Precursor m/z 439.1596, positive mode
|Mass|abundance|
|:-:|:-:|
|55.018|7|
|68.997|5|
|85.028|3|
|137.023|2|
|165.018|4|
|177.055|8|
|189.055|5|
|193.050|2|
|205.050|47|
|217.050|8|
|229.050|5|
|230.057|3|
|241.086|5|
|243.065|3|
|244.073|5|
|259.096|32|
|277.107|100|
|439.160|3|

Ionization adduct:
[M+H]+
Which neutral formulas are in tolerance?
C21H26O10 (-0.6 ppm), C11H32ClN8O2PS2 (+1.7 ppm), C18H23F5N4OS (+2.4 ppm), C22H27FO6S (+2.5 ppm); 118 CHNOPSFCl formulas within 5 ppm
Give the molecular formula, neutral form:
C21H26O10
Identify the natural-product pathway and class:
Polyketides; Chromanes; Chromones
Propose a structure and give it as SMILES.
C1c2c(cc3oc(C)cc(=O)c3c2O)OC(C)(C)C1OC1OC(CO)C(O)C(O)C1O
Proposed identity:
sec-o-Glucosylhamaudol
Reported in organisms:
Saposhnikovia divaricata, Angelica japonica, Angelica genuflexa
Instrument:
Orbitrap ID-X, MSn scans merged into one pseudo-MS2
Which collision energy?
stepped or merged NCE 15/20/40/60
